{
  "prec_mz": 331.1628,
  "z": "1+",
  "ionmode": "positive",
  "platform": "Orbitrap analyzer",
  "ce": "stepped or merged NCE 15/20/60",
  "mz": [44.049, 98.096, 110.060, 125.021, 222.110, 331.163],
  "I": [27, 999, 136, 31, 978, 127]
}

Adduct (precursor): [M+H]+
Suggest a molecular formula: C16H21F3N2O2
Key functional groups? amide, pyridine, piperidine, trifluoromethyl
Annotation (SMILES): Cc1cccnc1OCC1CCN(C(=O)CCC(F)(F)F)CC1
